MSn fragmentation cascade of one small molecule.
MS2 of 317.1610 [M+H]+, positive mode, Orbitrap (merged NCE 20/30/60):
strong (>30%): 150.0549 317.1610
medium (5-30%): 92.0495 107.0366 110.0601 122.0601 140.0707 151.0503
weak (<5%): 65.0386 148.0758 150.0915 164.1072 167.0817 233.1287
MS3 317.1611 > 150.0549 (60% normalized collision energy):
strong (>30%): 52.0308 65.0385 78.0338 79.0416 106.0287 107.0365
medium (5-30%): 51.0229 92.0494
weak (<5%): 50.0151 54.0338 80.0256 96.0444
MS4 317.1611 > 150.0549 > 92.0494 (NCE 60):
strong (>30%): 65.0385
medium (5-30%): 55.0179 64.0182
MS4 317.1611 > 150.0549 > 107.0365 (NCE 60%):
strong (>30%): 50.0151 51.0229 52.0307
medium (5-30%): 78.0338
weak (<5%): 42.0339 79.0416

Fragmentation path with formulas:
C16H21N4O3+ -(C8H13N3O)-> C8H8NO2+ -(C2H2O2)-> C6H6N+
C16H21N4O3+ -(C8H13N3O)-> C8H8NO2+ -(C2H3O)-> C6H5NO+
1. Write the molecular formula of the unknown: C16H20N4O3
2. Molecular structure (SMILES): COc1cncc(C(=O)NC2CCCC2Oc2cn[nH]c2)c1C
